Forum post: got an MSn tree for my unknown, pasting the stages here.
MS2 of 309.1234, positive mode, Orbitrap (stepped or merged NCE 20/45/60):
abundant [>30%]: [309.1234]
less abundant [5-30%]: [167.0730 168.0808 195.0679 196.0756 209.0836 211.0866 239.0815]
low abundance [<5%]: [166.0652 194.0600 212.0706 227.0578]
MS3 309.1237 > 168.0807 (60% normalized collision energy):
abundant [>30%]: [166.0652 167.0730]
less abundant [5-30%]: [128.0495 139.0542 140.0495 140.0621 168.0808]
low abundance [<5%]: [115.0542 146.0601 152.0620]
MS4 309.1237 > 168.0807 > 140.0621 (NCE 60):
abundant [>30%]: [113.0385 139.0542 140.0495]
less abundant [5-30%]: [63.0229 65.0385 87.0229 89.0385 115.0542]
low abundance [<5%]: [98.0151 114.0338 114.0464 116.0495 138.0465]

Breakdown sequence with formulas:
C18H17N2O3+ -(C6H7NO3)-> C12H10N+ -(CH2N)-> C11H8+
- What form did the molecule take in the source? [M+H]+
- MolecularFormula: C18H16N2O3
- Structure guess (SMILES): O=C(NC1CCOC1)c1cc(-c2ccco2)nc2ccccc12
